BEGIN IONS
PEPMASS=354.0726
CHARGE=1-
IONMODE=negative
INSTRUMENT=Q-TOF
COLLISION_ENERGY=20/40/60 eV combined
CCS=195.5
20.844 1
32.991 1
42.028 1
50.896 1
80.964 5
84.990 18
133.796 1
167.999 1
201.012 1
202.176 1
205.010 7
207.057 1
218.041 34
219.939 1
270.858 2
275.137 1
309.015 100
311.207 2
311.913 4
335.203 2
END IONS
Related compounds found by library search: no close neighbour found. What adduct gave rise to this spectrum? [M-H]-. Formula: C12H16F3N3O4S. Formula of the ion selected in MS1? C12H15F3N3O4S-. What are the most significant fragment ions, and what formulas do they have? 309.015 C10H8F3N2O4S-, 84.990 CF3O-. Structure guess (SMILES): CN(C)S(=O)(=O)NCCNC(=O)c1ccc(OC(F)(F)F)cc1.
